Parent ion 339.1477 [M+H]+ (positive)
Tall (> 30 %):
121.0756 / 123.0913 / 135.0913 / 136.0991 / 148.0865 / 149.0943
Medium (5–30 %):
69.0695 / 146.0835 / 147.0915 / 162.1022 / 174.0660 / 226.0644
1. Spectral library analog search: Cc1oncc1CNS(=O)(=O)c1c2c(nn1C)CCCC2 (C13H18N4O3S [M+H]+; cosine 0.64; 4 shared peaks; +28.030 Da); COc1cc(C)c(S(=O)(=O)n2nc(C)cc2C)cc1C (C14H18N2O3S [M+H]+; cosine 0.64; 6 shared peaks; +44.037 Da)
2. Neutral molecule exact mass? 338.1413
3. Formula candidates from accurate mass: C14H26O7S (+1.5 ppm), C15H22N4O3S (-2.5 ppm), C16H23N2O4P (+2.6 ppm), C13H21F3N4OS (+4.8 ppm); 23 CHNOPSFCl formulas within 5 ppm
4. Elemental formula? C15H22N4O3S
5. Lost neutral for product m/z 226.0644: C6H11NO
6. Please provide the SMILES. C1CCCC1NC(=O)Nc1cc2c(cc1C)N(C)S(=O)(=O)N2C
7. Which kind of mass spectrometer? Orbitrap ID-X
8. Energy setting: NCE 60%
